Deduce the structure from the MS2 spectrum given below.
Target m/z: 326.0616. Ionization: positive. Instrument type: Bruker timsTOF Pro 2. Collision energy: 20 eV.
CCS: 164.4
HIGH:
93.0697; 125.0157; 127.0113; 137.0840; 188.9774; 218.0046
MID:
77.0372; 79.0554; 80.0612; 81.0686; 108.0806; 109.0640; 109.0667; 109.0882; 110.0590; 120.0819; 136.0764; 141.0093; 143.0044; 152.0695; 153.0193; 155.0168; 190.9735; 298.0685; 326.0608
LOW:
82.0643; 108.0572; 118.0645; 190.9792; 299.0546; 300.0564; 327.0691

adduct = [M+H-H2O]+
formula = C15H18ClNO4S
smiles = Cc1cccc(Cl)c1S(=O)(=O)N1CCC2(CC1)CC2C(=O)O
name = 6-(2-chloro-6-methylbenzenesulfonyl)-6-azaspiro[2.5]octane-1-carboxylic acid
